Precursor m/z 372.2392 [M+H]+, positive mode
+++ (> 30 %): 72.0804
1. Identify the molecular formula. C20H29N5O2
2. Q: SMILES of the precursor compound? CCC(C)n1ncc(C(=O)Nc2ccnc(OCCN(C)C)c2)c1C1CC1
3. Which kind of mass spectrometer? Orbitrap ID-X
4. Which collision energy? NCE 20
